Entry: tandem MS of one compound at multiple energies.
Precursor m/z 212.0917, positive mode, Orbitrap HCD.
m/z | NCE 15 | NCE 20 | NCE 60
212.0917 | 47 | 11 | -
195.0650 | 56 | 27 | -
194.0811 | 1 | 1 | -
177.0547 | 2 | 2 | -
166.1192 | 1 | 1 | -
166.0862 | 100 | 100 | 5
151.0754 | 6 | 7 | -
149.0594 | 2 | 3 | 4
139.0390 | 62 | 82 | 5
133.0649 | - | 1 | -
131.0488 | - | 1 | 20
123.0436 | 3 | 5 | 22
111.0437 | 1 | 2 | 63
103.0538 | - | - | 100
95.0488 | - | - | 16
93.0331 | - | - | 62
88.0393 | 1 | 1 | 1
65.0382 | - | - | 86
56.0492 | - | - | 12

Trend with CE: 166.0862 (C9H12NO2+) dominant early, 103.0538 (C8H7+) dominant late.
Q: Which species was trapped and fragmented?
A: [M+H]+
Q: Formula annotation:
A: C10H13NO4
Q: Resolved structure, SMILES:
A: CC(N)(Cc1ccc(O)c(O)c1)C(=O)O
Q: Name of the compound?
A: methyldopa
